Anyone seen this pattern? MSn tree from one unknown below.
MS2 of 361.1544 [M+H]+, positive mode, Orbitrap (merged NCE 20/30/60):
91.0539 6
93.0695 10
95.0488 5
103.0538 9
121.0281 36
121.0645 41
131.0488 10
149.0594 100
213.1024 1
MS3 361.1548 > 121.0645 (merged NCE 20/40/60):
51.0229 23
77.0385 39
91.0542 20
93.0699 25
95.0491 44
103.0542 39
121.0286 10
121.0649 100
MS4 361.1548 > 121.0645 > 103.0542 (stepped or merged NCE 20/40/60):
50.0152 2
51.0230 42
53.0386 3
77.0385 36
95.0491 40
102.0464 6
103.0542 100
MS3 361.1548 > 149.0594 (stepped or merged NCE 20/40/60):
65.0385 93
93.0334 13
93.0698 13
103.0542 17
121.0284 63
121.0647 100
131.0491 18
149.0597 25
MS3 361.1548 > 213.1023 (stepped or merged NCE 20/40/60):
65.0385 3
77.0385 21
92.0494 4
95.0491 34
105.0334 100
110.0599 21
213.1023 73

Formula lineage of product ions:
C22H21N2O3+ -(C14H12N2O2)-> C8H9O+ -(H2O)-> C8H7+
C22H21N2O3+ -(C13H12N2O)-> C9H9O2+
C22H21N2O3+ -(C9H8O2)-> C13H13N2O+
FORMULA	C22H20N2O3
SMILES	CCOc1ccccc1C(=O)Nc1cccc(NC(=O)c2ccccc2)c1
